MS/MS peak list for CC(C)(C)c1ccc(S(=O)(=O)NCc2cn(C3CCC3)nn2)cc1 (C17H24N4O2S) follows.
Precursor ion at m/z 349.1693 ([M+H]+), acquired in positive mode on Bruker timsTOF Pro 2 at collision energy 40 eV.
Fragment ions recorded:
                  No.                   m/z    relative abundance
=================================================================
                    1              197.0639                  0.12
                    2              161.1079                  0.13
                    3              133.1022                  0.35
                    4              126.0923                  0.13
                    5              108.0816                  1.00
                    6               93.0583                  0.17
                    7               91.0552                  0.13
                    8               81.0708                  0.11
                    9               80.0506                  0.11
                   10               79.0554                  0.34
                   11               77.0395                  0.15
                   12               70.0661                  0.11
Collision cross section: 193.9
